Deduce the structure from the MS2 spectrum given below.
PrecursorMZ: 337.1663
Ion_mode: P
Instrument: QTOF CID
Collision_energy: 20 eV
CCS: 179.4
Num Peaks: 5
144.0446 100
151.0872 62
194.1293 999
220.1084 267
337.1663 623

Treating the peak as [M+H]+ leaves a neutral of 337.1663 - 1.0073 = 336.1590 Da.
Accurate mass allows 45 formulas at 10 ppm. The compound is C19H20N4O2 (+1.2 ppm, 12 rings plus double bonds).
Fragment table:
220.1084 C11H14N3O2+, loss of C8H7N
194.1293 C10H16N3O+, loss of C9H5NO
151.0872 C8H11N2O+, loss of C11H10N2O
144.0446 C9H6NO+, loss of C10H15N3O
Substructure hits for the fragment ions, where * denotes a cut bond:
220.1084 *C(=O)N1CCN(c2ncccc2OC)CC1
194.1293 *N1CCN(c2ncccc2OC)CC1
144.0446 *C(=O)c1cc2ccccc2[nH]1
Solution: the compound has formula C19H20N4O2 and SMILES c12ccccc1[nH]c(C(=O)N1CCN(c3ncccc3OC)CC1)c2.
